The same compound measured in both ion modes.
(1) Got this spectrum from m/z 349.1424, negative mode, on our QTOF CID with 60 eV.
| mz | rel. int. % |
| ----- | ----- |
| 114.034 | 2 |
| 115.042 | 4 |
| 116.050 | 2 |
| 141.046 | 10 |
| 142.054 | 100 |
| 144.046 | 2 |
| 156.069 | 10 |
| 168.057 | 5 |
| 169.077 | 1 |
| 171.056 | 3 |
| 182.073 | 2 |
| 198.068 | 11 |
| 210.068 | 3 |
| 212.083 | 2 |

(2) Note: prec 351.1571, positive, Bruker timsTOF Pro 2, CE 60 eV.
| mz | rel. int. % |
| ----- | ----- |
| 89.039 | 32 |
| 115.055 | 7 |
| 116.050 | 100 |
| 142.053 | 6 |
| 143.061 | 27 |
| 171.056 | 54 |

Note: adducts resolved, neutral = 350.1497 from 349.1424 as [M-H]-; 350.1498 from 351.1571 as [M+H]+.
1. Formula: C18H18N6O2
2. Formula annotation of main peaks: from the [M+H]+ precursor, 171.056 C10H7N2O+; 143.061 C9H7N2+; 142.053 C9H6N2+; 116.050 C8H6N+; 89.039 C7H5+
3. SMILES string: Cn1cc(N2CCN(C(=O)c3ccc(-c4cn[nH]c4)cc3)CC2=O)cn1
